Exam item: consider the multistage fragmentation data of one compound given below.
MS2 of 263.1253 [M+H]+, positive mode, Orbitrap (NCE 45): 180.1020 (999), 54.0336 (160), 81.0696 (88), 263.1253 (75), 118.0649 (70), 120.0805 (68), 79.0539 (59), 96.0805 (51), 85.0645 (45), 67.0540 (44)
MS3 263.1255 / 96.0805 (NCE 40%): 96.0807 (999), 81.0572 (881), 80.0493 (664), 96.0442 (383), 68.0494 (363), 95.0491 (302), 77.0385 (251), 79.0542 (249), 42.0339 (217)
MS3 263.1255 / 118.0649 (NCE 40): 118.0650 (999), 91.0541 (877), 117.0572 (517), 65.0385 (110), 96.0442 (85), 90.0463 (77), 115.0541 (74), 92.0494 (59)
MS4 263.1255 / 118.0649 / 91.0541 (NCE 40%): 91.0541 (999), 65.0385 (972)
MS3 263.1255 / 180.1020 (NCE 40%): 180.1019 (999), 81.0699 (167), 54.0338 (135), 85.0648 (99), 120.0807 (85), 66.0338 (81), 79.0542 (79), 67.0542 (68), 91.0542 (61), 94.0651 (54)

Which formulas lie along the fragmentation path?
C11H15N6O2+, minus C5H5N5O2 gives C6H10N+
Question: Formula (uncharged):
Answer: C11H14N6O2
Question: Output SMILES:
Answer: OC(=O)CC1CCCN(c2ccc3nnnn3n2)C1
